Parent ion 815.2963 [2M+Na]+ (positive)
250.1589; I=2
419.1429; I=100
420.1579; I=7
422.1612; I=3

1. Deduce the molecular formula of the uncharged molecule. C17H19F3N6O2
2. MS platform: Bruker timsTOF Pro 2
3. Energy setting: 40 eV
4. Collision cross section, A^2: 259.4
